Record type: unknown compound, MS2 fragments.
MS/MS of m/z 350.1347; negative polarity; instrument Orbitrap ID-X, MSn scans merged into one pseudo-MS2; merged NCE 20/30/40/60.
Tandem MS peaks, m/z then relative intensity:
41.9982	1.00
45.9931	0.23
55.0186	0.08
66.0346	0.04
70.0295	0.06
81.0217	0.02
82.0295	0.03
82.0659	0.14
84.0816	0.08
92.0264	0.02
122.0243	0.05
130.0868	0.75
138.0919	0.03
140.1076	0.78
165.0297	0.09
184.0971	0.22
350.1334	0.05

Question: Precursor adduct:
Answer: [M-H]-
Question: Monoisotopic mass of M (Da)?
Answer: 351.1430
Question: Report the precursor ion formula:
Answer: C16H20N3O6-
Question: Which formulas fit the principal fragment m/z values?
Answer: 184.0971 C9H14NO3-, 140.1076 C8H14NO-, 130.0868 C6H12NO2-, 45.9931 NO2-, 41.9982 CNO-
Question: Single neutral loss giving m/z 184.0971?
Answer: C7H6N2O3
Question: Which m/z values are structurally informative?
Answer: 41.9982 = cyanate
Question: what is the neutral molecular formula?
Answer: C16H21N3O6
Question: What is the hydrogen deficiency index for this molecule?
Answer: 8
Question: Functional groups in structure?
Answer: carboxylic acid; amide; nitro; benzene ring
Question: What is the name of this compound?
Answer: N-((4-nitrophenyl)carbonyl)-beta-alanylleucine
Question: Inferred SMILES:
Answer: CC(C)CC(NC(=O)CCNC(=O)c1ccc([N+](=O)[O-])cc1)C(=O)O
